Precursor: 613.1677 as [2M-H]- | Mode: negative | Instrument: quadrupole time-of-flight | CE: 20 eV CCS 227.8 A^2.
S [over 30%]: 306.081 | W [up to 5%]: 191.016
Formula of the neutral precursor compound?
C15H17NO4S
Fragment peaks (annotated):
306.081 C15H16NO4S-
